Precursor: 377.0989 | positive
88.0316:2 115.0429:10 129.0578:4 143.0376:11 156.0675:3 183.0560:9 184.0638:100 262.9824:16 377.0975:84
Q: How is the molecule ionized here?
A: [M+H]+
Q: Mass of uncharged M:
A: 376.0899
Q: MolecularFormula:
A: C17H21BrN4O
Q: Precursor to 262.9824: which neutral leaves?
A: C6H14N2
Q: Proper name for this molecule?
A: ({1-[1-(4-bromophenyl)-5-methyl-1H-pyrazole-3-carbonyl]pyrrolidin-3-yl}methyl)(methyl)amine
Q: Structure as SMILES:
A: c1(C(=O)N2CCC(CNC)C2)cc(C)n(-c2ccc(Br)cc2)n1
Q: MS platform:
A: Bruker timsTOF Pro 2
Q: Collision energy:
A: 20/40/60 eV combined
Q: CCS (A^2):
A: 178.2
